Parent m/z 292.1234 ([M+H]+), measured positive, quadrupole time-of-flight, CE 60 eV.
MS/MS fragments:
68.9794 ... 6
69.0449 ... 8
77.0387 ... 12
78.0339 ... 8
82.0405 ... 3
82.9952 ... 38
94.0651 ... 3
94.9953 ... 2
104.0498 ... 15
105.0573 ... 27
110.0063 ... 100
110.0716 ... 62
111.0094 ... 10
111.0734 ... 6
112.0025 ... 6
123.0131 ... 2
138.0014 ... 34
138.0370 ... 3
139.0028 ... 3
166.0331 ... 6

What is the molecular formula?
C13H17N5OS
Propose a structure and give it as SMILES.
CCSc1ccc(C(=O)NCCc2nncn2C)cn1
